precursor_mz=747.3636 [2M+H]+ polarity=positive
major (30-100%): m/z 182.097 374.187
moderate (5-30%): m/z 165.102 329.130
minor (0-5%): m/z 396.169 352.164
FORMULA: C23H23N3O2
RDBE: 14
SMILES: CCNC(=O)c1cccc(NC(=O)CNc2ccccc2-c2ccccc2)c1
INSTRUMENT: Bruker timsTOF Pro 2
COLLISION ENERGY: 20/40/60 eV combined
CCS: 274.2
